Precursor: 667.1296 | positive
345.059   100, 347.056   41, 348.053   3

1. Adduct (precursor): [2M+Na]+
2. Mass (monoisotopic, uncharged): 322.0696
3. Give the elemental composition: C13H14ClF3N2O2
4. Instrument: Bruker timsTOF Pro 2
5. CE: 40 eV
6. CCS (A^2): 251.6
